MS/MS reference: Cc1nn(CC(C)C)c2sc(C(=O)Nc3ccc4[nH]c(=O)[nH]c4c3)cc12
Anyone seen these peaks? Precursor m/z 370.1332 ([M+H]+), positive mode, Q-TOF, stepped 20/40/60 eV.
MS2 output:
105.0457	4
106.0537	6
121.0406	2
137.0175	2
139.0334	14
148.0517	17
165.0127	21
176.0466	4
180.0237	4
221.0753	3
314.0718	28
370.1355	100
Ion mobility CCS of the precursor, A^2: 198.5
